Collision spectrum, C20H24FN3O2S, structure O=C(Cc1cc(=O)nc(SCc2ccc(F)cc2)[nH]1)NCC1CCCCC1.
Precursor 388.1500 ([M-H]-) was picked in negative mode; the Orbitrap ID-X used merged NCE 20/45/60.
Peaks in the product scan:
intense (over 30%) | 140.004 215.061 249.049 388.148
moderate (5 to 30%) | 41.998 57.975 65.014 107.024 109.040 134.040 165.004 173.051
faint (up to 5%) | 141.013 196.017 216.069 221.128
